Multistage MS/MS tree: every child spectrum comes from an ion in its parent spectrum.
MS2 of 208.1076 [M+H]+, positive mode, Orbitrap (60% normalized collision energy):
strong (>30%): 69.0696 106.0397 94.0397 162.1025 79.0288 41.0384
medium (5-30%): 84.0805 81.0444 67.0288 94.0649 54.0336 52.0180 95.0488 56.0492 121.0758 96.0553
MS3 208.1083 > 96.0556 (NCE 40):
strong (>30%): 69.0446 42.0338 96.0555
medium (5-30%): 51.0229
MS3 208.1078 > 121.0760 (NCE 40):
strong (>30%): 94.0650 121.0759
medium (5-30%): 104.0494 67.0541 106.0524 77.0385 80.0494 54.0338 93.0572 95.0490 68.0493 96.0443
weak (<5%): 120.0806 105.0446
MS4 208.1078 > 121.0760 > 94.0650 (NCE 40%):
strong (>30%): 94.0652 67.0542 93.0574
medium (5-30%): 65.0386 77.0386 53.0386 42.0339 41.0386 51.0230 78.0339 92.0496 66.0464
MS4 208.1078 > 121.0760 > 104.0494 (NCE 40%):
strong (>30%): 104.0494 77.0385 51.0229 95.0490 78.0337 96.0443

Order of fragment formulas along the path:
C10H14N3O2+ -(C6H8O2)-> C4H6N3+
Predicted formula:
C10H13N3O2
SMILES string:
c1(C(=O)O)ccnc(N2CCCCC2)n1
Which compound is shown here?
2-(piperidin-1-yl)pyrimidine-4-carboxylic acid
